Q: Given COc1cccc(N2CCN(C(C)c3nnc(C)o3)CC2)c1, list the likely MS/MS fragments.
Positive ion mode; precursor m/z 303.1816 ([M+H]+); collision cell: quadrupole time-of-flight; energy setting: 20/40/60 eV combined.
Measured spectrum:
77.0390:3[C6H5+] 84.0813:14[C5H10N+] 107.0495:5[C7H7O+] 134.0604:9[C8H8NO+] 150.0917:2[C9H12NO+] 162.0917:16[C10H12NO+] 189.1027:2[C11H13N2O+] 190.1105:14[C11H14N2O+] 204.1262:3[C12H16N2O+] 219.1506:100[C13H19N2O+]
Ion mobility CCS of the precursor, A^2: 170.5
